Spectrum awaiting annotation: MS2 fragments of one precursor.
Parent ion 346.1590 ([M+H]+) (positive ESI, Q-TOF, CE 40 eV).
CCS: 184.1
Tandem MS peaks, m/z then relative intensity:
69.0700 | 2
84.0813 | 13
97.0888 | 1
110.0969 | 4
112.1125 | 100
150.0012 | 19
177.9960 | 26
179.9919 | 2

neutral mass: 345.1511
precursor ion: C18H24N3O2S+
formula: C18H23N3O2S
groups: amide; tertiary amine; piperidine; furan; thiazole
smiles: CCN1CCC(N(C(=O)c2cnc(-c3ccco3)s2)C2CC2)CC1
